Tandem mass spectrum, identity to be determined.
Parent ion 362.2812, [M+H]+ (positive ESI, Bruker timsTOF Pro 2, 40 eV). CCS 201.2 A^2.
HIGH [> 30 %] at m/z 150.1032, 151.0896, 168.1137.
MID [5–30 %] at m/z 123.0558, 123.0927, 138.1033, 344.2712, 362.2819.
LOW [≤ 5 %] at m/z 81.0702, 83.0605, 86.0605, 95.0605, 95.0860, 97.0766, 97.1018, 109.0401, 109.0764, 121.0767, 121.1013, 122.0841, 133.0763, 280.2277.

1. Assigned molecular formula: C21H35N3O2
2. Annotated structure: CCC(C)(C)C1CCC(CC(=O)NC2CCOC2c2nccn2C)CC1
3. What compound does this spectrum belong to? N-[(2S,3S)-2-(1-methyl-1H-imidazol-2-yl)oxolan-3-yl]-2-[4-(2-methylbutan-2-yl)cyclohexyl]acetamide
